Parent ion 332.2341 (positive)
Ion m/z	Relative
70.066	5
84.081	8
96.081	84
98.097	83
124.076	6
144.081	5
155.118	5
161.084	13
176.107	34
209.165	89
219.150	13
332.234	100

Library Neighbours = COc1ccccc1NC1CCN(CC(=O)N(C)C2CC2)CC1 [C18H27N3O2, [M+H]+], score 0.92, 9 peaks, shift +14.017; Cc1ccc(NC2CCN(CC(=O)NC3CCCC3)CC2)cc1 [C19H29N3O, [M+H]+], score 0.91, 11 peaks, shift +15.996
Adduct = [M+H]+
Candidate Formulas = C12H29N9S (+0.5 ppm), C19H29N3O2 (+2.6 ppm), C17H28F3N3 (+9.9 ppm); 14 CHNOPSFCl formulas within 10 ppm
Formula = C19H29N3O2
Precursor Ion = C19H30N3O2+
Smiles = c1cccc(OC)c1NC1CCN(CC(=O)N2CCCCC2)CC1
Instrument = Bruker timsTOF Pro 2
Collision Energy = 20/40/60 eV combined
Ccs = 185.4
